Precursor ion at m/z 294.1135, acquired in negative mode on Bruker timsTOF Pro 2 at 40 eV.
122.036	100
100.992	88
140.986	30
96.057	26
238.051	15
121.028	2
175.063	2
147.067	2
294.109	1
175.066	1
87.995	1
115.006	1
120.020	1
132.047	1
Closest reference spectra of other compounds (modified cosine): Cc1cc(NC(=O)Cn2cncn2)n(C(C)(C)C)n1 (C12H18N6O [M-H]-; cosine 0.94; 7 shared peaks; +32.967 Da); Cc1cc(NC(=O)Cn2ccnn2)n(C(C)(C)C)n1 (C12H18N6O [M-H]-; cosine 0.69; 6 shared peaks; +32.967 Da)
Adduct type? [M-H]-
What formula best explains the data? C13H18ClN5O
Top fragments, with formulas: 140.986 C5H2ClN2O-; 122.036 C5H4N3O-; 100.992 C3H2ClN2-
Precursor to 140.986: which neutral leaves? C8H15N3
How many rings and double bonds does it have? 7
Structure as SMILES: Cc1cc(NC(=O)Cn2cc(Cl)cn2)n(C(C)(C)C)n1
